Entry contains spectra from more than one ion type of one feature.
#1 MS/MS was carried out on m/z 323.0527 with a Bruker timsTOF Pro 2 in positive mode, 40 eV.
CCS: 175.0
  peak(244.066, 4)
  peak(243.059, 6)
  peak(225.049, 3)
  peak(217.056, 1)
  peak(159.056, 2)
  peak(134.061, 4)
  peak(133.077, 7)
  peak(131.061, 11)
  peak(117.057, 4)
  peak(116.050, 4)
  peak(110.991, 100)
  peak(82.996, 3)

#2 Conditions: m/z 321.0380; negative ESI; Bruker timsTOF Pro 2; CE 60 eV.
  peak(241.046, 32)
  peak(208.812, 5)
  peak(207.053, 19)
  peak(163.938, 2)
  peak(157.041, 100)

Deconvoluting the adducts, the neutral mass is 322.0454 from 323.0527 as [M+H]+, 322.0453 from 321.0380 as [M-H]-.
Best-fit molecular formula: C14H14N2O3S2. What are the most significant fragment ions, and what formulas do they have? from the [M-H]- precursor, 241.046 C13H9N2OS-, 157.041 C9H5N2O-. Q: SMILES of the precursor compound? S(C)(=O)(=O)N1CCc2c(NC(=O)c3ccsc3)cccc21. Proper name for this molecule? N-(1-methanesulfonyl-2,3-dihydro-1H-indol-4-yl)thiophene-3-carboxamide.
